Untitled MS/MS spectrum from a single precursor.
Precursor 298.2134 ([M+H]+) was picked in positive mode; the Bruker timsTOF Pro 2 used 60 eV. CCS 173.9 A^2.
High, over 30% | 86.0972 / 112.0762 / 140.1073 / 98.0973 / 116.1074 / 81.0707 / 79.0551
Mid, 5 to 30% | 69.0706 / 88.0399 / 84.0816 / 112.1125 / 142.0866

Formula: C15H27N3O3
Smiles: O=C(CCNC(=O)N1CCCC(CO)C1)N1CCCCC1
